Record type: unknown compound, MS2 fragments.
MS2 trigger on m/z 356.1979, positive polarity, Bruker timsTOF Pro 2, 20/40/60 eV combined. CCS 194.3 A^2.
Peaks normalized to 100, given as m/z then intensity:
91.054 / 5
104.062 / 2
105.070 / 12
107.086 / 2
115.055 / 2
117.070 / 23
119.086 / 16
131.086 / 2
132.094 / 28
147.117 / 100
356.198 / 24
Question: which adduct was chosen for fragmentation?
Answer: [M+H]+
Question: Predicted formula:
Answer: C20H25N3O3
Question: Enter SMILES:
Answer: COC(=O)N1CCc2nn(Cc3ccc(C(C)(C)C)cc3)c(=O)cc2C1
